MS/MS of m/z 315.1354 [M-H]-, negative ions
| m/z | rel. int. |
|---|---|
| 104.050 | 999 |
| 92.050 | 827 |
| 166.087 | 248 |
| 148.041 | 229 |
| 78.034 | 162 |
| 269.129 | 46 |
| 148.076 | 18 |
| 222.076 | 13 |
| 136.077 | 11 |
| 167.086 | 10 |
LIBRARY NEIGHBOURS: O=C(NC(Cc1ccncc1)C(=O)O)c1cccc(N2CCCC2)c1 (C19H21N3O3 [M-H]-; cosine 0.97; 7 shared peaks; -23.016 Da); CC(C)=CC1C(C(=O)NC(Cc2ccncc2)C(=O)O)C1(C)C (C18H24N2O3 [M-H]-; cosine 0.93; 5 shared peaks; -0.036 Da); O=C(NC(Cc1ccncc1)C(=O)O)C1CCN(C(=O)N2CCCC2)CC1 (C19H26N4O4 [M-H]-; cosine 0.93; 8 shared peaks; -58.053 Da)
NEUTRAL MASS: 316.1423
FORMULA: C17H20N2O4
GROUPS: carboxylic acid; amide; pyridine
SMILES: O=C(O)C(Cc1ccncc1)NC(=O)C12CC1COC21CCC1
INSTRUMENT: Bruker timsTOF Pro 2
COLLISION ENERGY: 40 eV
CCS: 185.4
